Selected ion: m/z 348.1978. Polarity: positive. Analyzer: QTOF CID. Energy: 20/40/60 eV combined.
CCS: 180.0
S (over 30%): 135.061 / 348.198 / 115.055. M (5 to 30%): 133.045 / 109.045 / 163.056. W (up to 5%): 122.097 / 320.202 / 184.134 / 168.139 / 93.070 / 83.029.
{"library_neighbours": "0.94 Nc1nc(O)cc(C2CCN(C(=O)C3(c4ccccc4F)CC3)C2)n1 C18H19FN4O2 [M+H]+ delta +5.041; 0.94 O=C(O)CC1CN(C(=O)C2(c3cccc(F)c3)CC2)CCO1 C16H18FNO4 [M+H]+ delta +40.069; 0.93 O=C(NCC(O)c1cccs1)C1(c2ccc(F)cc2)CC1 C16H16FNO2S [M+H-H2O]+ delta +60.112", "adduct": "[M+H]+", "formula": "C20H26FNO3", "smiles": "C12(CCN(C(=O)C3(c4ccccc4F)CC3)CC1)C(O)CC2OCC"}
